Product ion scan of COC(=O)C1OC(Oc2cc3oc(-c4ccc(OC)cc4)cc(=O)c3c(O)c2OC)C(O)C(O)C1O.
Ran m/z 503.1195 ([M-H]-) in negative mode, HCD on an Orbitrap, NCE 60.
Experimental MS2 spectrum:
mz:184.0526 int:3, mz:227.0341 int:7, mz:241.0501 int:3, mz:254.0217 int:17, mz:254.0579 int:11 (C15H10O4-), mz:255.0285 int:6, mz:269.0453 int:45 (C15H9O5-), mz:282.0164 int:5, mz:283.0245 int:53, mz:284.0304 int:4, mz:297.0402 int:100 (C16H9O6-), mz:298.0481 int:36 (C16H10O6-), mz:313.0717 int:7 (C17H13O6-)
